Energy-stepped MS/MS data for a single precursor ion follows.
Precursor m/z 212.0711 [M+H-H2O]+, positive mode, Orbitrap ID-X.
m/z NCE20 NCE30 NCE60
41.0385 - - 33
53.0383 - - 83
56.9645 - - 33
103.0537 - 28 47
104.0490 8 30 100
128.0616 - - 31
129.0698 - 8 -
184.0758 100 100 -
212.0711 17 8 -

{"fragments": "184.0758 C12H10NO+; 41.0385 C3H5+", "formula": "C13H11NO3", "smiles": "O=C(O)c1nc(-c2ccccc2)oc1C1CC1", "name": "5-CYCLOPROPYL-2-PHENYL-1,3-OXAZOLE-4-CARBOXYLIC ACID"}
